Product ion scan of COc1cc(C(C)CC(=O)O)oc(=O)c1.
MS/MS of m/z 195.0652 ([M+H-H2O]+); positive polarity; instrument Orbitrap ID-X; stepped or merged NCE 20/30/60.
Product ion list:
strong (>30%): 125.0231 [C6H5O3+] 125.0594 [C7H9O2+]
medium (5-30%): 69.0332 [C4H5O+] 97.0646 [C6H9O+] 107.0488 [C7H7O+] 111.0438 [C6H7O2+] 167.0703 [C9H11O3+] 195.0655 [C10H11O4+]
